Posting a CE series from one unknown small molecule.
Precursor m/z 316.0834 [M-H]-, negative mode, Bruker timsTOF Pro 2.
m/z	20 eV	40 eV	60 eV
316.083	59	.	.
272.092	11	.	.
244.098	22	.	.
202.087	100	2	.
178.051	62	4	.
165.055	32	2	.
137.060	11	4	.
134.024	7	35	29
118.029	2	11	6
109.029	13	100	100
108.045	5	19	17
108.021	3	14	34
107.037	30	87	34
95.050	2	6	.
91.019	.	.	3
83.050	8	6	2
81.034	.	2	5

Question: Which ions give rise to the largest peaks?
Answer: 272.092 C15H14NO4-, 244.098 C14H14NO3-, 178.051 C9H8NO3-, 165.055 C9H9O3-, 137.060 C8H9O2-, 134.024 C7H4NO2-, 118.029 C7H4NO-, 109.029 C6H5O2-
Question: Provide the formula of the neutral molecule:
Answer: C16H15NO6
Question: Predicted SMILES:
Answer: c1cccc2c1OC(C(=O)NCc1cc(C)c(C(=O)O)o1)CO2
